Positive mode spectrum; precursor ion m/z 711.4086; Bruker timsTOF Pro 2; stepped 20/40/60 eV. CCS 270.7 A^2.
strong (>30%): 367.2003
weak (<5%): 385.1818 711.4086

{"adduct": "[2M+Na]+", "formula": "C20H28N2O3", "fragments": "367.2003 C20H28N2NaO3+"}
